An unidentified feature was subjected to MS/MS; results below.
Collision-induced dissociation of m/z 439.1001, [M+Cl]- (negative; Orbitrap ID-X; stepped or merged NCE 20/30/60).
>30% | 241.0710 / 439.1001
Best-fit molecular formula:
C17H24O11
Enter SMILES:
C1=C(C(=O)OC)C2C(O)C=C(CO)C2C(OC2OC(CO)C(O)C(O)C2O)O1
Putative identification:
Feretoside
Producer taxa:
Gardenia jasminoides, Mussaenda pubescens, Rothmannia macrophylla, among others
